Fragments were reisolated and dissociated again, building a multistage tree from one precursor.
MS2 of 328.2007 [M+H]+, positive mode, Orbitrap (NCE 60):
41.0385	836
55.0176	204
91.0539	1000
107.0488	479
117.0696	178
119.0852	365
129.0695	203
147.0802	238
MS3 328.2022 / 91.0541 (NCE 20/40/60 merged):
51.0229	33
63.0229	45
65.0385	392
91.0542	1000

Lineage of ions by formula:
C19H26N3O2+, minus C12H19N3O2 gives C7H7+
Neutral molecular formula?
C19H25N3O2
Propose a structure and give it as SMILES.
c1cc(CNC2CC(Cn3cccn3)CC2O)ccc1OC1CC1
